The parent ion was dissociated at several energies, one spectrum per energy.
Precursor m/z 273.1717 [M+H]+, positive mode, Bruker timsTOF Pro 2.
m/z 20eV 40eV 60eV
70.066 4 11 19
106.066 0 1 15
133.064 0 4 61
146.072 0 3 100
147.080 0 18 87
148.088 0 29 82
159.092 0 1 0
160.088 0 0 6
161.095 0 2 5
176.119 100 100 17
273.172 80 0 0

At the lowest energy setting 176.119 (C10H14N3+) is the base peak; at the highest, 146.072 (C8H8N3+) is.
1. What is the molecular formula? C15H20N4O
2. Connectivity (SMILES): CCn1c(NC(=O)C2CCCN2)nc2cc(C)ccc21
